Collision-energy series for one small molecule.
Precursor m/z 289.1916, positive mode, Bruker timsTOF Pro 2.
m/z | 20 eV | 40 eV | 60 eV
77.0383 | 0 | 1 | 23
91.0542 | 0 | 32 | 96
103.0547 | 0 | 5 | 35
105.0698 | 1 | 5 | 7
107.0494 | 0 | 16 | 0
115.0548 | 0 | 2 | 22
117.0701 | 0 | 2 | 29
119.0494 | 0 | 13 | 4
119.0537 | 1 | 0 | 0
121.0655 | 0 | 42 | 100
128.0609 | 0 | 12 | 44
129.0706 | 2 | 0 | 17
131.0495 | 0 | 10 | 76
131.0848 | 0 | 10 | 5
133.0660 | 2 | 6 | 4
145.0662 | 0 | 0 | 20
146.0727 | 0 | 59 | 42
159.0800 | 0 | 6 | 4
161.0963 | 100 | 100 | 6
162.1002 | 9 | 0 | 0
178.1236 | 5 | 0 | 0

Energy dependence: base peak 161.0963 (C11H13O+) at low CE -> 121.0655 (C8H9O+) at high CE.
adduct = [M+H]+
fragments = 161.0963 C11H13O+, 146.0727 C10H10O+, 145.0662 C10H9O+, 131.0495 C9H7O+, 129.0706 C10H9+, 128.0609 C10H8+, 121.0655 C8H9O+, 119.0494 C8H7O+
formula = C17H24N2O2
smiles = C1CC(C)(NC(=O)NC(c2ccc(OC)cc2)C2CC2)C1
